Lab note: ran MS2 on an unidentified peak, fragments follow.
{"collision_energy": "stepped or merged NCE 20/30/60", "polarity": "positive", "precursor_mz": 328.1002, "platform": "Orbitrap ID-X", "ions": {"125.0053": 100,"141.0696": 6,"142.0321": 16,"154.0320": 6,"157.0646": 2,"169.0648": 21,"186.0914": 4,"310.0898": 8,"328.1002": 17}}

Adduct [M+H]+ -> M = 328.1002 - 1.0073 = 327.0929 Da
Candidates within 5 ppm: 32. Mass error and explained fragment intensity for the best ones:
C18H17NO3S 0.0 ppm, 100%
C9H19FN5O3PS -0.3 ppm, 100%
C8H15F2N7O3S +1.2 ppm, 100%
Tied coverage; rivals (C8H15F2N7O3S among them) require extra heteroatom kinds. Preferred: C18H17NO3S, 0.0 ppm, RDBE 11.
Interpretation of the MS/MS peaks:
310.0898 C18H16NO2S+, loss of water (H2O)
186.0914 C12H12NO+, loss of C6H6O2S
169.0648 C12H9O+, loss of C6H9NO2S
154.0320 C7H8NOS+, loss of C11H10O2
142.0321 C6H8NOS+, loss of C12H10O2
141.0696 C11H9+, loss of C7H9NO3S
125.0053 C6H5OS+, loss of C12H13NO2
For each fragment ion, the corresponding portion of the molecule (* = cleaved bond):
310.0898 *C(=O)c1ccccc1C1(*)CCN(C(=O)c2cc(C)cs2)CC1
142.0321 *N(*)C(=O)c1cc(C)cs1
125.0053 *C(=O)c1cc(C)cs1
Answer: C18H17NO3S, Cc1csc(C(=O)N2CCC3(CC2)OC(=O)c2ccccc23)c1
